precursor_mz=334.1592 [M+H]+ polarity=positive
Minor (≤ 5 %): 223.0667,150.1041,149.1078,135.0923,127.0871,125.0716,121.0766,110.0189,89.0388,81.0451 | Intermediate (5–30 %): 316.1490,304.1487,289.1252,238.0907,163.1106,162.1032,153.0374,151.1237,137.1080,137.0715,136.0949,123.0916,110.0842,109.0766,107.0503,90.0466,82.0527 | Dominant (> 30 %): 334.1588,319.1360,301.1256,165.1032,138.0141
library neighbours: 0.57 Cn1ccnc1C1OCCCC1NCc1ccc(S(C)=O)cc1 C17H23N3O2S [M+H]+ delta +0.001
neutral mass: 333.1511
formula: C17H23N3O2S
precursor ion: C17H24N3O2S+
neutral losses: CH3 (a methyl radical) to 319.1360; H2O (water) to 316.1490
groups: secondary amine; benzene ring; imidazole
smiles: CCn1ccnc1C1OCCC1NCc1ccc(S(C)=O)cc1
instrument: Bruker timsTOF Pro 2
collision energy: 20/40/60 eV combined
ccs: 173.6
